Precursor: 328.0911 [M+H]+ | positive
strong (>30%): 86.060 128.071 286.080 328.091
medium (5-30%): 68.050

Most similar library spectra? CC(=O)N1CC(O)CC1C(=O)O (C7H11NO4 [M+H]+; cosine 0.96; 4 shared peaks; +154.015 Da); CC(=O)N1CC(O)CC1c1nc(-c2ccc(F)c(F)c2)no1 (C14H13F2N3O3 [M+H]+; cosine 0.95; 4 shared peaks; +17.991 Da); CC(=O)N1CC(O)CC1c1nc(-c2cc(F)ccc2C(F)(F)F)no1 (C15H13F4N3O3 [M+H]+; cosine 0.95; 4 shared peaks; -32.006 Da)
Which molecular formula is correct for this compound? C14H12F3N3O3
Groups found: amide, alcohol, benzene ring, pyrrolidine, aryl fluoride
Structure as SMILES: CC(=O)N1CC(O)CC1c1nc(-c2cc(F)c(F)c(F)c2)no1
Instrument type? Bruker timsTOF Pro 2
CE: 20 eV
CCS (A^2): 168.5
